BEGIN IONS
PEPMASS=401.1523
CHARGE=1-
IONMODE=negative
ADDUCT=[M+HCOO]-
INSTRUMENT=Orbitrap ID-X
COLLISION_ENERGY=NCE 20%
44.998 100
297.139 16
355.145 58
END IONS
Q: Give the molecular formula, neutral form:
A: C20H21FN2O3
Q: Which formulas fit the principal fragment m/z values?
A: 355.145 C20H20FN2O3-
Q: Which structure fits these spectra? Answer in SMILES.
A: c1ccc(OCC(=O)NCC2CC(=O)N(Cc3ccc(F)cc3)C2)cc1
